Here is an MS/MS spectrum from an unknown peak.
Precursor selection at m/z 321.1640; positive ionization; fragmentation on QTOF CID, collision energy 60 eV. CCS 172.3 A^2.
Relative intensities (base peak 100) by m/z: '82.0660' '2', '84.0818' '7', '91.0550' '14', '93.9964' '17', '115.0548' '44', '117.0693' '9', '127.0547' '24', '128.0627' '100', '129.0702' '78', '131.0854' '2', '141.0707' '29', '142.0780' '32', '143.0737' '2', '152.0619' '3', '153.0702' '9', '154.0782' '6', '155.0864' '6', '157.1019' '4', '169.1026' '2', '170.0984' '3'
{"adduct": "[M+H]+", "formula": "C17H24N2O2S", "smiles": "CN(C1CCC1)S(=O)(=O)N1CCC2(CCc3ccccc32)C1", "name": "N-cyclobutyl-N-methyl-2,3-dihydrospiro[indene-1,3'-pyrrolidine]-1'-sulfonamide"}
